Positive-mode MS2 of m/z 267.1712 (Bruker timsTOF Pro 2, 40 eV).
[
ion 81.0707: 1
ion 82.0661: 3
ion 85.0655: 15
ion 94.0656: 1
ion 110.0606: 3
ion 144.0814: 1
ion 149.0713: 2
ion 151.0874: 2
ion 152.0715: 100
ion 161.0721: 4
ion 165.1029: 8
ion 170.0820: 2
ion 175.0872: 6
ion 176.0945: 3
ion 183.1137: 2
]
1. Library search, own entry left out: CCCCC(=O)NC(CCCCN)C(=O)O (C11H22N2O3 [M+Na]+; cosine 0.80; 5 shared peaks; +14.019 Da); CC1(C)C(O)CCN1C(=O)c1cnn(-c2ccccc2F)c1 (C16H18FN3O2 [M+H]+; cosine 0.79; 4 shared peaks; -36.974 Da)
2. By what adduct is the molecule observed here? [M+H]+
3. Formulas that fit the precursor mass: C14H22N2O3 (+3.3 ppm), C9H23ClN6O (+6.5 ppm), C8H23N6O2P (+7.2 ppm); 13 CHNOPSFCl formulas within 10 ppm
4. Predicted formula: C14H22N2O3
5. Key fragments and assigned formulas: 175.0872 C10H11N2O+, 165.1029 C9H13N2O+, 161.0721 C9H9N2O+, 152.0715 C8H10NO2+, 85.0655 C5H9O+
6. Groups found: amide; methoxy
7. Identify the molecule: 5-tert-butyl-N-methyl-N-[(1s,3s)-3-methoxycyclobutyl]-1,2-oxazole-3-carboxamide
8. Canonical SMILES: COC1CC(N(C)C(=O)c2cc(C(C)(C)C)on2)C1
